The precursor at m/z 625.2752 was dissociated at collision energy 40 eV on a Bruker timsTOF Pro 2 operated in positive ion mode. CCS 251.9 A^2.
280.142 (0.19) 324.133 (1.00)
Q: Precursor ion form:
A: [2M+Na]+
Q: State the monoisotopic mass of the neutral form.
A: 301.1426
Q: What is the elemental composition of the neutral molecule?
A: C16H19N3O3
Q: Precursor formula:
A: C32H38N6NaO6+
Q: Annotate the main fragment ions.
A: 324.133 C16H19N3NaO3+, 280.142 C15H19N3NaO+
Q: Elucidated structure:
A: O=C(NCCOc1nnc(-c2ccccc2)o1)C1CCCC1
